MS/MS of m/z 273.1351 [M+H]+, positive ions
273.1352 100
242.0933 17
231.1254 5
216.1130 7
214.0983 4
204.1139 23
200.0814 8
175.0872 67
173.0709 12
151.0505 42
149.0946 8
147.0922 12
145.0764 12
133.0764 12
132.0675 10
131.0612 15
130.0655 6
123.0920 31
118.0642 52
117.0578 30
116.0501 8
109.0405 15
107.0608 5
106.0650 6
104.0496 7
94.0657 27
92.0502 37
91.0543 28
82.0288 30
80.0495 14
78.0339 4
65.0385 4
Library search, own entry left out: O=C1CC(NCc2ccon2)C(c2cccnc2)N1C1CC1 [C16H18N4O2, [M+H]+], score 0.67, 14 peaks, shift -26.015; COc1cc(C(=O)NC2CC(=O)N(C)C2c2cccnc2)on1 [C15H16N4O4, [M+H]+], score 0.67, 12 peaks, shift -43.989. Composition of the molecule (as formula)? C14H16N4O2. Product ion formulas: 175.0872 C10H11N2O+, 151.0505 C7H7N2O2+, 118.0642 C8H8N+. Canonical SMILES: CN1C(=O)CC(NCc2ccon2)C1c1cccnc1. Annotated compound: (4R,5S)-1-methyl-4-{[(1,2-oxazol-3-yl)methyl]amino}-5-(pyridin-3-yl)pyrrolidin-2-one. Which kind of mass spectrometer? Bruker timsTOF Pro 2. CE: stepped 20/40/60 eV. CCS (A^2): 161.9.
